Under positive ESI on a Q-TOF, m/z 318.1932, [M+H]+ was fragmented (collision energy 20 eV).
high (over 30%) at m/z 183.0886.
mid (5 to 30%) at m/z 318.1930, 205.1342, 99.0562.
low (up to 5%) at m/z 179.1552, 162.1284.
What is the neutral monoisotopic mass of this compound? 317.1852
Formula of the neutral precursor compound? C16H23N5O2
Identify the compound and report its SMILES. CCN(CCNC(=O)NCc1nc(C)no1)c1ccccc1C
